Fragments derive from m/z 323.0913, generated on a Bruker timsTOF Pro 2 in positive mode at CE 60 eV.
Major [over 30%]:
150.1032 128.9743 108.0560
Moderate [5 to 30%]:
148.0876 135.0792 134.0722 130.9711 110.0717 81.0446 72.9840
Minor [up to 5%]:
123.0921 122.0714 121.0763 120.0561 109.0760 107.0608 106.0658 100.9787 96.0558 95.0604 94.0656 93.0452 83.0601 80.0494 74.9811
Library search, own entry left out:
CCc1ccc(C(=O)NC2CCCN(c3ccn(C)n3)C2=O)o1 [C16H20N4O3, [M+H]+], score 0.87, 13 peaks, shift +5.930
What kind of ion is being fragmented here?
[M+H]+
Neutral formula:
C14H15ClN4O3
Label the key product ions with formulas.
150.1032 C8H12N3+; 128.9743 C5H2ClO2+; 108.0560 C5H6N3+
Putative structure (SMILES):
Cn1ccc(N2CCCC(NC(=O)c3ccc(Cl)o3)C2=O)n1
